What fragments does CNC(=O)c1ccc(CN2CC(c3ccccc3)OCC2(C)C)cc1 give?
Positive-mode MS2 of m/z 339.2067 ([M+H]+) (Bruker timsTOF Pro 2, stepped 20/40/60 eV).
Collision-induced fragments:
| m/z | rel. int. | ion |
|---|---|---|
| 90.0468 | 4 | C7H6+ |
| 91.0546 | 5 | C7H7+ |
| 104.0622 | 3 | C8H8+ |
| 105.0652 | 3 |  |
| 107.0497 | 4 | C7H7O+ |
| 118.0417 | 4 | C8H6O+ |
| 119.0733 | 2 | C8H9N+ |
| 120.0813 | 100 | C8H10N+ |
| 148.0763 | 56 | C9H10NO+ |
| 236.1077 | 4 | C16H14NO+ |
| 267.1494 | 42 | C17H19N2O+ |
| 339.2070 | 79 | C21H27N2O2+ |
CCS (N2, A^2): 188.2
